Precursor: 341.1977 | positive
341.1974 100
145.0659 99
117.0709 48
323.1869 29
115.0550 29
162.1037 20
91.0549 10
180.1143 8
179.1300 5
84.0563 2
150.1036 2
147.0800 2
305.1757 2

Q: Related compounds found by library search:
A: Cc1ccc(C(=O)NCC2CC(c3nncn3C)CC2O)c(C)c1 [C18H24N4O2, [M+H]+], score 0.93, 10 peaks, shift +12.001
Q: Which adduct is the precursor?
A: [M+H]+
Q: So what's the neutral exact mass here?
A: 340.1899
Q: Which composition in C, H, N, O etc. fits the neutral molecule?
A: C19H24N4O2
Q: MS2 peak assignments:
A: 323.1869 C19H23N4O+, 162.1037 C9H12N3+, 145.0659 C10H9O+, 117.0709 C9H9+, 115.0550 C9H7+
Q: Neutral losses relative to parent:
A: H2O (water) to 323.1869
Q: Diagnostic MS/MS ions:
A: 91.0549 = benzyl/tropylium
Q: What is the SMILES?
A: Cn1cnnc1C1CC(O)C(CNC(=O)c2cccc3c2CCC3)C1
Q: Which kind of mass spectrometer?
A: Bruker timsTOF Pro 2
Q: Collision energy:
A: stepped 20/40/60 eV
Q: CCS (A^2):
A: 185.4
